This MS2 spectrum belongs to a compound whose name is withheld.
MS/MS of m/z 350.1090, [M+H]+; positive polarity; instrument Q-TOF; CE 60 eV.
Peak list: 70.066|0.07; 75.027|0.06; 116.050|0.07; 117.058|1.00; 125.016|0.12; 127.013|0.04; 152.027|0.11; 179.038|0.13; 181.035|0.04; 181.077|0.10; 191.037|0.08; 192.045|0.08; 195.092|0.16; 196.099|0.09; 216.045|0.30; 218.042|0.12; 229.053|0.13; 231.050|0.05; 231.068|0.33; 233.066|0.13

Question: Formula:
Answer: C17H20ClN3OS
Question: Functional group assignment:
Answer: amide; thioether; benzene ring; pyrrolidine; imidazole; aryl chloride
Question: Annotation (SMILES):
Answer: CSC(C)C(=O)N1CCCC1c1nc(-c2ccc(Cl)cc2)c[nH]1
